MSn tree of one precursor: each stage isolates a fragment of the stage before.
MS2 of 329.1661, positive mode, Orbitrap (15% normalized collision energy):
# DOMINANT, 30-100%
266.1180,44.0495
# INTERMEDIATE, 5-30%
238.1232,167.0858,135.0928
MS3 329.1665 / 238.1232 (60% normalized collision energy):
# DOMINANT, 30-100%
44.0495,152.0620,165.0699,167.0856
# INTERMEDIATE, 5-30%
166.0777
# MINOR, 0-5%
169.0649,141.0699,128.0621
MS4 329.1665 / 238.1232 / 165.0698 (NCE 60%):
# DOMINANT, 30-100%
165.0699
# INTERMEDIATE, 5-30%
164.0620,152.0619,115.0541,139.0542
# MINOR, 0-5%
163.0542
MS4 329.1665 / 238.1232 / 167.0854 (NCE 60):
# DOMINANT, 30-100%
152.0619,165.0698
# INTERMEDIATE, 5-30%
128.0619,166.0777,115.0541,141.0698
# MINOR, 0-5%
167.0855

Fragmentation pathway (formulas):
C19H22FN2O2+, minus C3H6FNO gives C16H16NO+, minus C3H7NO gives C13H9+
C19H22FN2O2+, minus C3H6FNO gives C16H16NO+, minus C3H5NO gives C13H11+
{"adduct": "[M+H]+", "formula": "C19H21FN2O2", "smiles": "CC(NC(=O)C(c1ccccc1)c1ccccc1)C(=O)NCCF"}
